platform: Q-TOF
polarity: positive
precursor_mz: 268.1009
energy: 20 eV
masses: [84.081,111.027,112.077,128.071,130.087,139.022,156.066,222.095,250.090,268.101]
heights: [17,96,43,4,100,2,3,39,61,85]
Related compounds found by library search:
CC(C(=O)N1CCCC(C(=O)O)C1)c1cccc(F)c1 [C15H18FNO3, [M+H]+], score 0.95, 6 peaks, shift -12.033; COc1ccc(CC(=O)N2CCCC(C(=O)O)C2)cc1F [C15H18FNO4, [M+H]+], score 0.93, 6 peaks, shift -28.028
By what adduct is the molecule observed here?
[M+H]+
Which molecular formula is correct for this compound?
C13H17NO3S
Neutral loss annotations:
H2O (water) to 250.090
Characteristic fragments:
84.081 = tetrahydropyridinium (piperidine type)
double_bond_equivalents:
6
Top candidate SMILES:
CC(C(=O)N1CCCC(C(=O)O)C1)c1cccs1
